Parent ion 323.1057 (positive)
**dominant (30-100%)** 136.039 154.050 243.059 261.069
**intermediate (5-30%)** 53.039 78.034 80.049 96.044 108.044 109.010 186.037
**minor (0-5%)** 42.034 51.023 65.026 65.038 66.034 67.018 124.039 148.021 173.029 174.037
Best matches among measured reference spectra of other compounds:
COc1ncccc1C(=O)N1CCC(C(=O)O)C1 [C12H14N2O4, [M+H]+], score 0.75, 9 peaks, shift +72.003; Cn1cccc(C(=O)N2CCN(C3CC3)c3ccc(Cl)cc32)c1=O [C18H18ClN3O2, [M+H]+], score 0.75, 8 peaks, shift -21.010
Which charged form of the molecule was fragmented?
[M+H]+
Candidate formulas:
C15H18N2O4S (-0.9 ppm), C10H19ClN6O2S (+1.7 ppm), C7H20ClFN6O3S (-1.8 ppm); 36 CHNOPSFCl formulas within 5 ppm
Proposed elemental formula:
C15H18N2O4S
Which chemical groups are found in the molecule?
amide; alcohol; pyridine; thiophene
Q: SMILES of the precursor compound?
Cn1cccc(C(=O)NCC(OCCO)c2cccs2)c1=O
Instrument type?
Orbitrap ID-X, MSn scans merged into one pseudo-MS2
Which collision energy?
NCE 20/30/40/60 merged
